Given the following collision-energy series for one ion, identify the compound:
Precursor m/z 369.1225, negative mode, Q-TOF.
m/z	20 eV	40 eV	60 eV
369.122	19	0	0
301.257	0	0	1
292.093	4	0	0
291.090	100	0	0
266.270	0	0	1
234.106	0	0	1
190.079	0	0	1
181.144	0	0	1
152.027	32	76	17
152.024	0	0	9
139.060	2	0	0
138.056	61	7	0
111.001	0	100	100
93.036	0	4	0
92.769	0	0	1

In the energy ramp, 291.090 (C15H16ClN2O2-) starts as the base peak and 111.001 (C6H4Cl-) ends as it.
adduct: [M+HCOO]-
fragments: 291.090 C15H16ClN2O2-; 152.027 C8H7ClN-; 138.056 C7H8NO2-; 111.001 C6H4Cl-
formula: C16H21ClN2O3
smiles: COCC(NC(=O)NC1C=CC(CO)C1)c1ccc(Cl)cc1
